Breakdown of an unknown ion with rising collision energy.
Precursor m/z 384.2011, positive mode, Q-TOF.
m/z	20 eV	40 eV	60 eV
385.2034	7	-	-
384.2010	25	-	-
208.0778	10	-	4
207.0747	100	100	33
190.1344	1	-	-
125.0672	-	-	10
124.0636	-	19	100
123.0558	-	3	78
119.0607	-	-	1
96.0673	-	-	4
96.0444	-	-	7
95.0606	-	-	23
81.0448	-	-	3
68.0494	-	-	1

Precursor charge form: [M+H]+. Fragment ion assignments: 207.0747 C8H10F3N2O+; 123.0558 C6H7N2O+; 95.0606 C5H7N2+. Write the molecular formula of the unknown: C18H24F3N5O. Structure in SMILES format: Cc1nn(C)c(OCC(F)(F)F)c1CN1CCC(CNc2ccccn2)C1. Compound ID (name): N-[(1-{[1,3-dimethyl-5-(2,2,2-trifluoroethoxy)-1H-pyrazol-4-yl]methyl}pyrrolidin-3-yl)methyl]pyridin-2-amine.
